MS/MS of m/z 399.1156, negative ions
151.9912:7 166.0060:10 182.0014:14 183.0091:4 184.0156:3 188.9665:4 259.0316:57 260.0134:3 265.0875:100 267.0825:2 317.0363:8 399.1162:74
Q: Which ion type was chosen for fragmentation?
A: [M-H]-
Q: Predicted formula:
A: C18H25ClN2O4S
Q: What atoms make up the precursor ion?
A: C18H24ClN2O4S-
Q: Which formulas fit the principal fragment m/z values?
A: 317.0363 C12H14ClN2O4S-, 259.0316 C10H12ClN2O2S-, 182.0014 C8H5ClNO2-, 166.0060 C8H5ClNO-, 151.9912 C7H3ClNO-
Q: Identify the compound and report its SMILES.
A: O=C(COC1CCCCC1)Nc1ccc(Cl)c(S(=O)(=O)N2CCCC2)c1
Q: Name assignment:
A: N-[4-chloro-3-(pyrrolidine-1-sulfonyl)phenyl]-2-(cyclohexyloxy)acetamide
Q: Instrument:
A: Bruker timsTOF Pro 2
Q: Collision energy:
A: 40 eV
Q: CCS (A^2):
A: 195.2
